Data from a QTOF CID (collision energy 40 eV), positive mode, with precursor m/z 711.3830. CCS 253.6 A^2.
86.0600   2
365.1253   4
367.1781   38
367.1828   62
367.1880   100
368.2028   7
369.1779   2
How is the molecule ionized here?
[2M+Na]+
From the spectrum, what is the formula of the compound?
C17H24N6O2
Q: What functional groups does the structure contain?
amide; piperidine; pyrazole
What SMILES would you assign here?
O=C(c1c[nH]nc1C1CCOCC1)N1CCCC(Cn2ccnn2)C1
Putative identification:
1-[3-(oxan-4-yl)-1H-pyrazole-4-carbonyl]-3-[(1H-1,2,3-triazol-1-yl)methyl]piperidine
